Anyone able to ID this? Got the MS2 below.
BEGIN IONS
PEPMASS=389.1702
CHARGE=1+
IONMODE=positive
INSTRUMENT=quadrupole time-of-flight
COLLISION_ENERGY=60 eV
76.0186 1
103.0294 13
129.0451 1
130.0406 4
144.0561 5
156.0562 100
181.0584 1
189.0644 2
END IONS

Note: [M+H]+ assumed; M = 389.1702 - 1.0073 = 388.1629 Da.
Elemental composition C19H19F3N6 (+1.5 ppm, RDBE 12), picked from 112 formulas within 10 ppm.
Explaining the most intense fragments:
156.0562 C9H6N3+, loss of C10H14F3N3
144.0561 C8H6N3+, loss of C11H14F3N3
Fragmentation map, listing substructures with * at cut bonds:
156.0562 *Cc1cnc2ccc(C#N)cn12
144.0561 *c1cnc2ccc(C#N)cn12
Formula C19H19F3N6 - structure CN(Cc1cnc2ccc(C#N)cn12)CC1CCc2nc(C(F)(F)F)cn2C1.
